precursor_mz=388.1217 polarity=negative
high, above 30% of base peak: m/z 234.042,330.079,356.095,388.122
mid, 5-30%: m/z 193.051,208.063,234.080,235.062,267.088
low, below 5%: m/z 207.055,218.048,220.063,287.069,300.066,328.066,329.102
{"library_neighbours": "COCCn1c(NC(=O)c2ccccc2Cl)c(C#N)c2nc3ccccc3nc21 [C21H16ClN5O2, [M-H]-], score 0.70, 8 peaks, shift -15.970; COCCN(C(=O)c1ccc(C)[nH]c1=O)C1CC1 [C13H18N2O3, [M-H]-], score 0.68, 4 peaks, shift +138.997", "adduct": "[M-H]-", "formula": "C21H16FN5O2", "fragments": "356.095 C20H11FN5O-, 330.079 C18H9FN5O-, 234.042 C12H4N5O-", "smiles": "c1(NC(=O)c2ccc(F)cc2)c(C#N)c2nc3ccccc3nc2n1CCOC", "instrument": "Bruker timsTOF Pro 2", "collision_energy": "40 eV", "ccs": "204.6"}
